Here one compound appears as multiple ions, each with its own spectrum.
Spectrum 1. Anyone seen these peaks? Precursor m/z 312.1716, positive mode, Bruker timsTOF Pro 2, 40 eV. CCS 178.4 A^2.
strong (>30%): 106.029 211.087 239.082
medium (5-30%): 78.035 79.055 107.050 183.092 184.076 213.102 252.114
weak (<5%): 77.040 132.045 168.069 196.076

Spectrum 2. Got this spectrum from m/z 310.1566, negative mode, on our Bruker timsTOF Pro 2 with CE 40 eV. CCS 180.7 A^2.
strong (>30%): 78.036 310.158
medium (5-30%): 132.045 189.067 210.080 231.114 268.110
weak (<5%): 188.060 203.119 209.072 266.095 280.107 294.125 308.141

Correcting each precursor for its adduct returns 311.1643 from 312.1716 as [M+H]+, 311.1639 from 310.1566 as [M-H]-.
Which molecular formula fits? C18H21N3O2. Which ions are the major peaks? from the [M-H]- precursor, 268.110 C15H14N3O2-; 210.080 C13H10N2O-; 189.067 C10H9N2O2-; 132.045 C8H6NO-; 78.036 C5H4N-. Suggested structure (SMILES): Cc1ccc(NC(=O)c2cccnc2)cc1C(=O)N(C)C(C)C.
